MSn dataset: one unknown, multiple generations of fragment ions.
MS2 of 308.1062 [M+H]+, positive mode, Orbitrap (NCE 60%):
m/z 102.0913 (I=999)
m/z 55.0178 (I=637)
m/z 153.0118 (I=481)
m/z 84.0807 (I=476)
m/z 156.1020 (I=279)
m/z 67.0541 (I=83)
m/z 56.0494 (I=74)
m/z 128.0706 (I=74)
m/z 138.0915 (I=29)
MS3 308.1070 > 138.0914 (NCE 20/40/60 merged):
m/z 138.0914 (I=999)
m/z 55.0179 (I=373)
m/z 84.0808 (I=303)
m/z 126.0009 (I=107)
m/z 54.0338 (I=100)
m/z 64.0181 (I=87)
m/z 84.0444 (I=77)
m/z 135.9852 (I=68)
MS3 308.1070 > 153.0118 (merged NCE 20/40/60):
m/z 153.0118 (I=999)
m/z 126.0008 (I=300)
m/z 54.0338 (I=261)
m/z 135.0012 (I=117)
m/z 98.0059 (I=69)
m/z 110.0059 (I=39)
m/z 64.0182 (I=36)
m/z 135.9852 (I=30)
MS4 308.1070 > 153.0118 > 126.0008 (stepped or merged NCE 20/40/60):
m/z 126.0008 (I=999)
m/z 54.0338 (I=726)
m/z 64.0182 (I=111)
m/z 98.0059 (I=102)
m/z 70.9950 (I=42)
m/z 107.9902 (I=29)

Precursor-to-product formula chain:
C14H18N3O3S+ -(C6H6N2O2S)-> C8H12NO+
C14H18N3O3S+ -(C8H13NO2)-> C6H5N2OS+ -(CHN)-> C5H4NOS+
Formula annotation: C14H17N3O3S
Molecular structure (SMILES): C1(CO)CCN(C(=O)CCn2cnc3sccc3c2=O)C1
